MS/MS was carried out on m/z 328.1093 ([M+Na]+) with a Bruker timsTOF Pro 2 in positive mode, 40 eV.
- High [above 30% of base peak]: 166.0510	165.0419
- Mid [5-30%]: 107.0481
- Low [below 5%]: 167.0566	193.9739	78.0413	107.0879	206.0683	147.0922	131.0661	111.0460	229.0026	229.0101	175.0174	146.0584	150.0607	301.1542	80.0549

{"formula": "C15H19N3O2S", "smiles": "O=S(=O)(Nc1cccc2cccnc12)N1CCCCCC1"}
